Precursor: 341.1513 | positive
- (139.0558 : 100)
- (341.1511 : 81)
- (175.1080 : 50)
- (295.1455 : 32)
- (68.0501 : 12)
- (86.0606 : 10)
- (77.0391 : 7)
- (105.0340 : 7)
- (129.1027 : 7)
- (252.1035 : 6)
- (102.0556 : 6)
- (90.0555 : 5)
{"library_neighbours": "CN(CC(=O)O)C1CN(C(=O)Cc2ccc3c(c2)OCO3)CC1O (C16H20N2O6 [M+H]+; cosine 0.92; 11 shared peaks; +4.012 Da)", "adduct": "[M+H]+", "candidate_formulas": "C22H19F3 (+0.4 ppm), C16H21FN2O5 (+1.7 ppm), C10H22FN6O4P (+4.7 ppm), C17H22F2N2OS (+5.7 ppm), C7H20F4N8OS (+6.9 ppm); 61 CHNOPSFCl formulas within 10 ppm", "formula": "C16H21FN2O5", "precursor_ion": "C16H22FN2O5+", "fragments": "295.1455 C15H20FN2O3+; 175.1080 C7H15N2O3+; 139.0558 C8H8FO+", "smiles": "COc1ccc(CC(=O)N2CC(O)C(N(C)CC(=O)O)C2)cc1F", "instrument": "Bruker timsTOF Pro 2", "collision_energy": "stepped 20/40/60 eV", "ccs": "177.6"}
